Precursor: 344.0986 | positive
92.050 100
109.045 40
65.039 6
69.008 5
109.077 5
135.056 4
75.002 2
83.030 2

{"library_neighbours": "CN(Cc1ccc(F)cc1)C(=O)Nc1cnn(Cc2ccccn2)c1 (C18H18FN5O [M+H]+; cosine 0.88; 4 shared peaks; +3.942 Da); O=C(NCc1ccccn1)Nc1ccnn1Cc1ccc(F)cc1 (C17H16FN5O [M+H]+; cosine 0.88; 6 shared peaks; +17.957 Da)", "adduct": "[M+H]+", "candidate_formulas": "C13H15F2N5O2S (-0.4 ppm), C14H19FN3O2PS (-1.9 ppm), C16H14FN5OS (+3.0 ppm), C10H16F3N5O3S (-3.7 ppm), C13H10FN9O2 (-8.2 ppm); 79 CHNOPSFCl formulas within 10 ppm", "formula": "C16H14FN5OS", "rdbe": "12", "groups": "urea, benzene ring, pyridine, aryl fluoride", "smiles": "O=C(NCc1ccccn1)Nc1nnc(Cc2ccc(F)cc2)s1", "instrument": "Bruker timsTOF Pro 2", "collision_energy": "60 eV", "ccs": "182.2"}
